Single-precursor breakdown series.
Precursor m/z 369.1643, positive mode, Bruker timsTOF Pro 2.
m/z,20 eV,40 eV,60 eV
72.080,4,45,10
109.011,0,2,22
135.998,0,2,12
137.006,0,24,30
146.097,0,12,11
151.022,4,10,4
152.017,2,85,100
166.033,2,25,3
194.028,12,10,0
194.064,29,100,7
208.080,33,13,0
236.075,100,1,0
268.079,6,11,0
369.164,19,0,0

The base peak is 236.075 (C12H14NO2S+) when the collision energy is low and 152.017 (C7H6NOS+) when it is high.
1. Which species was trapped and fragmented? [M+H]+
2. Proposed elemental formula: C21H24N2O2S
3. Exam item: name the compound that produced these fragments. N-(2,3-dihydro-1H-inden-5-yl)-2-({[(propan-2-yl)carbamoyl]methyl}sulfanyl)benzamide
4. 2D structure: CC(C)NC(=O)CSc1ccccc1C(=O)Nc1ccc2c(c1)CCC2
